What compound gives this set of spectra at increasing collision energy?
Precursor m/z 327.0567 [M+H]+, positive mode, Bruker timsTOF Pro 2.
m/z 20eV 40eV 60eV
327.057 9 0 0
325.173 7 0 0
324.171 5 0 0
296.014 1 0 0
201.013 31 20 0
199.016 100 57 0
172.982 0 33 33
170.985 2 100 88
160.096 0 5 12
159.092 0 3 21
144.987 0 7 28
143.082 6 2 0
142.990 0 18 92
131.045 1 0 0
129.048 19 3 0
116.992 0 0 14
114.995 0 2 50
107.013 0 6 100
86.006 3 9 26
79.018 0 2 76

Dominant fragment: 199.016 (C9H8ClO3+) at low energy, 107.013 (C6H3O2+) at high energy.
1. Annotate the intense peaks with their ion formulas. 199.016 C9H8ClO3+, 170.985 C7H4ClO3+, 142.990 C6H4ClO2+, 129.048 C5H9N2S+, 114.995 C5H4ClO+, 107.013 C6H3O2+, 86.006 C3H4NS+
2. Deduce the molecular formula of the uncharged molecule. C14H15ClN2O3S
3. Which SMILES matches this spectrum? CCOc1cc(C(=O)N(C)Cc2nccs2)cc(Cl)c1O
